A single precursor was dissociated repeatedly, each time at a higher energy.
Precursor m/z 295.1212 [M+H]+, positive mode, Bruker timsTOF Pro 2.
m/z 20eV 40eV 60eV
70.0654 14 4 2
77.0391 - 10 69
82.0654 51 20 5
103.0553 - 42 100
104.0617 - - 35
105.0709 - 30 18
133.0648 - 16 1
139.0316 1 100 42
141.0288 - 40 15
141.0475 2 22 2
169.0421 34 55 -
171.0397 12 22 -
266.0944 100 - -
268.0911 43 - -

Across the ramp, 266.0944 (C14H17ClNO2+) is the base peak at the low end and 103.0553 (C8H7+) at the high end.
FRAGMENTS	266.0944 C14H17ClNO2+; 169.0421 C9H10ClO+; 141.0475 C8H10Cl+; 139.0316 C8H8Cl+; 133.0648 C9H9O+; 105.0709 C8H9+; 103.0553 C8H7+; 82.0654 C5H8N+
FORMULA	C15H19ClN2O2
SMILES	O=C(COc1cc(C)c(Cl)c(C)c1)NC1C2CNCC21
NAME	N-[(1R,5S,6R)-3-azabicyclo[3.1.0]hexan-6-yl]-2-(4-chloro-3,5-dimethylphenoxy)acetamide
